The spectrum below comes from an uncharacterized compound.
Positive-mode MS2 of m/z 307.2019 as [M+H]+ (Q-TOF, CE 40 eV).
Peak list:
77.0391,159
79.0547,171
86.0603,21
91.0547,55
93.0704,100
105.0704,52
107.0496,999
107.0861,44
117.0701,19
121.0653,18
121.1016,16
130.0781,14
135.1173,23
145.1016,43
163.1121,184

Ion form [M+H]+; neutral M computed as 307.2019 - 1.0073 = 306.1946.
For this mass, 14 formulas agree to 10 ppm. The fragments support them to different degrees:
C17H26N2O3 +0.9 ppm, 100%
C10H26N8OS -1.3 ppm, 20%
C10H23FN8O2 +6.0 ppm, 32%
C15H23FN6 -7.2 ppm, 36%
C13H22N8O +9.7 ppm, 100%
The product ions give C17H26N2O3 and C13H22N8O the same support; formula: C17H26N2O3 (+0.9 ppm, RDBE 6).
Explained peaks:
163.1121 C11H15O+, loss of C6H12N2O2
107.0496 C7H7O+, loss of C10H20N2O2
105.0704 C8H9+, loss of C9H18N2O3
93.0704 C7H9+, loss of C10H18N2O3
91.0547 C7H7+, loss of C10H20N2O3; benzyl/tropylium
79.0547 C6H7+, loss of C11H20N2O3
77.0391 C6H5+, loss of C11H22N2O3; phenyl
Fragment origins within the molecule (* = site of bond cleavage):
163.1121 *Cc1cccc(OCC(C)C)c1
93.0704 *Cc1cccc(*)c1
91.0547 *Cc1cccc(*)c1
79.0547 *c1cccc(*)c1
The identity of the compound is CNC(=O)C1CN(Cc2cccc(OCC(C)C)c2)CCO1, formula C17H26N2O3.
